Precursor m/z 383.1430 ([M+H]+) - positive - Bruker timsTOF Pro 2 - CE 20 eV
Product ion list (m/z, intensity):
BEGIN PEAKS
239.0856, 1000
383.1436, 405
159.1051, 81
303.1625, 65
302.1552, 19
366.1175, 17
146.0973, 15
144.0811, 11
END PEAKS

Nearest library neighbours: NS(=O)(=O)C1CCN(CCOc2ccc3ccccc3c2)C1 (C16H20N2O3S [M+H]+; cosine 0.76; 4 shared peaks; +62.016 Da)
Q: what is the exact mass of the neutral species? 382.1351
Which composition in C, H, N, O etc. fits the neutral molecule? C21H22N2O3S
Major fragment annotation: 303.1625 C21H21NO+; 159.1051 C11H13N+
Functional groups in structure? aniline nitrogen; sulfonamide; benzene ring
Which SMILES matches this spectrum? c1ccc(OCCN2c3ccc(S(N)(=O)=O)cc3CC2C)c2ccccc12
